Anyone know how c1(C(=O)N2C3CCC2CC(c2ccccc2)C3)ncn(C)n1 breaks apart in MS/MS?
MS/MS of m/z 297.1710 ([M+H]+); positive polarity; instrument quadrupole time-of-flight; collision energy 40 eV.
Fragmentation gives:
Ion m/z;relative abundance
91.055;55
93.071;2
105.071;5
110.036;100
112.051;3
115.055;11
117.071;15
127.061;20
128.063;10
129.070;44
143.086;11
171.117;4
175.099;4
186.128;4
193.109;4
297.171;3
